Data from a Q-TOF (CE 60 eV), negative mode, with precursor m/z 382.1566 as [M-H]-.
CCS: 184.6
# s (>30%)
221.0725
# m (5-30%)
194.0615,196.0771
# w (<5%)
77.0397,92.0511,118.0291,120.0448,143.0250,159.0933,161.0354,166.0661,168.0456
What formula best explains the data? C24H21N3O2
Compound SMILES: O=C(Nc1ccccc1C(=O)NCCc1c[nH]c2ccccc12)c1ccccc1
